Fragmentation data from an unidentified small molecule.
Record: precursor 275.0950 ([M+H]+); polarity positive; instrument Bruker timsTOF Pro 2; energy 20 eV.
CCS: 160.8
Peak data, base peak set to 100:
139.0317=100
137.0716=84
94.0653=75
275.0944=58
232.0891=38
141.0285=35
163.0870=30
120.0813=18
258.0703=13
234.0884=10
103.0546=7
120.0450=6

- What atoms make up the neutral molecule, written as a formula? C15H15ClN2O
- Elucidated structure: CC(Nc1cccc(C(N)=O)c1)c1ccccc1Cl
- Assigned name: 3-{[1-(2-chlorophenyl)ethyl]amino}benzamide
